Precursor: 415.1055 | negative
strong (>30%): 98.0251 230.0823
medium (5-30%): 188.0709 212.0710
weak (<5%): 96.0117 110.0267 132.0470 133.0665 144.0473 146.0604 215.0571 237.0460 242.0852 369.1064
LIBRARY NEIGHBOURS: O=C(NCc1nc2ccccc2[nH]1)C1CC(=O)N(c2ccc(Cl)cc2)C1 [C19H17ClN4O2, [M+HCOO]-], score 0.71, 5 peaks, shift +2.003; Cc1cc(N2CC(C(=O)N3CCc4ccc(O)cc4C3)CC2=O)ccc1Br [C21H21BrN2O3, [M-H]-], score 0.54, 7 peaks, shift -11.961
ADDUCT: [M+HCOO]-
FORMULA: C20H19ClN2O3
FRAGMENTS: 230.0823 C13H12NO3-; 212.0710 C13H10NO2-; 188.0709 C11H10NO2-; 98.0251 C4H4NO2-
GROUPS: amide, lactam, phenol, benzene ring, aryl chloride
SMILES: O=C(C1CC(=O)N(c2ccccc2Cl)C1)N1CCc2c(O)cccc2C1
NAME: 1-(2-chlorophenyl)-4-(5-hydroxy-1,2,3,4-tetrahydroisoquinoline-2-carbonyl)pyrrolidin-2-one
INSTRUMENT: Bruker timsTOF Pro 2
COLLISION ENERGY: 40 eV
